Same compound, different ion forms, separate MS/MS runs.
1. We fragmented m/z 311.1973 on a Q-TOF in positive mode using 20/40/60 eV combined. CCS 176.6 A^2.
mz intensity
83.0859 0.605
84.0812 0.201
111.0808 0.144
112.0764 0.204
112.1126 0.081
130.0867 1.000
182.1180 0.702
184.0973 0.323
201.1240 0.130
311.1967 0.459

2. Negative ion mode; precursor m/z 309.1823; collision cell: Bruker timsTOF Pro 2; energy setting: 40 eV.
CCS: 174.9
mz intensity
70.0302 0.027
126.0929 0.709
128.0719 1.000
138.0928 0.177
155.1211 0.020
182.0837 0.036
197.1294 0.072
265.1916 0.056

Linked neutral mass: 310.1900 from 311.1973 as [M+H]+; 310.1896 from 309.1823 as [M-H]-
Formula	C16H26N2O4
Fragments	from the [M+H]+ precursor, 184.0973 C9H14NO3+, 182.1180 C10H16NO2+, 130.0867 C6H12NO2+, 112.0764 C6H10NO+, 83.0859 C6H11+
Smiles	O=C(O)C1CCCN(C(=O)CCNC(=O)C2CCCCC2)C1
Name	1-[3-(cyclohexylformamido)propanoyl]piperidine-3-carboxylic acid
